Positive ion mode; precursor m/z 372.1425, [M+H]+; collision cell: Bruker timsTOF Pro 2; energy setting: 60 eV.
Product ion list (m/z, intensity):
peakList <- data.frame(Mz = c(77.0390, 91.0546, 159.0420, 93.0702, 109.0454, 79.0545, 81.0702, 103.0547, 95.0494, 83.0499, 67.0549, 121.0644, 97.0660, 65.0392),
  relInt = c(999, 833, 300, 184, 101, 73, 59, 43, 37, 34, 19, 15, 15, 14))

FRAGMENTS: 159.0420 C8H6F3+; 103.0547 C8H7+; 95.0494 C6H7O+; 93.0702 C7H9+; 91.0546 C7H7+; 81.0702 C6H9+; 79.0545 C6H7+; 77.0390 C6H5+
FORMULA: C18H20F3NO4
RDBE: 8
SMILES: O=C(O)CN(Cc1ccc(C(F)(F)F)cc1)C(=O)C1CC12CCOCC2
